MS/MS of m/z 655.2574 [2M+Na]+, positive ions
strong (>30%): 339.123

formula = C16H17FN4O2
instrument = Bruker timsTOF Pro 2
collision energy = 60 eV
ccs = 240.4
